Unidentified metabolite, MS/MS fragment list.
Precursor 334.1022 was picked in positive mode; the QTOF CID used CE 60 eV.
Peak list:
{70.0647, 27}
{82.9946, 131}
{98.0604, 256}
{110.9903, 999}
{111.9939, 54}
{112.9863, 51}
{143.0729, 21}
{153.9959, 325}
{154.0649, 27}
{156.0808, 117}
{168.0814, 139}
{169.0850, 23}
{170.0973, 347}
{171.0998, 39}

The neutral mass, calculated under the [M+H]+ assumption, is 334.1022 - 1.0073 = 333.0949 Da.
Elemental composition C16H16FN3O2S (+0.6 ppm, RDBE 10), picked from 72 formulas within 10 ppm.
Fragment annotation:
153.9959 C6H4NO2S+, loss of C10H13FN2
110.9903 C5H3OS+, loss of C11H14FN3O
98.0604 C5H8NO+, loss of C11H9FN2OS
82.9946 C4H3S+, loss of C12H14FN3O2
Which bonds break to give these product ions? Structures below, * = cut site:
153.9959 *C(=O)c1ccc(C(N)=O)s1
82.9946 *c1ccc(*)s1
The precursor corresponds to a C16H16FN3O2S species with structure NC(=O)c1ccc(C(=O)N2CCNCC2c2cccc(F)c2)s1.
